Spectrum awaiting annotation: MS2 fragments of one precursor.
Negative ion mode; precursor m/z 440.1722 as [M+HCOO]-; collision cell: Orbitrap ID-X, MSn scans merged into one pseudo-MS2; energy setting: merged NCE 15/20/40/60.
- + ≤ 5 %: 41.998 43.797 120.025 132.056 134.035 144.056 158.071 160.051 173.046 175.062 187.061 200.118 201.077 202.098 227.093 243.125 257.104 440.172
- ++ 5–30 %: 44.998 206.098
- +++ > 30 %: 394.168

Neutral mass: 395.1758
Give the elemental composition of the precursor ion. C22H23FN5O4-
Main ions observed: 243.125 C13H15N4O-, 200.118 C12H14N3-, 173.046 C8H5N4O-
What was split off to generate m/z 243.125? C9H8FNO3
Neutral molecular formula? C21H22FN5O2
Substructures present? amide, benzene ring, pyridine, piperidine, aryl fluoride
Give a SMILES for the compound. Cc1noc(-c2ccc(N3CCCC(C(=O)NCc4ccc(F)cc4)C3)nc2)n1
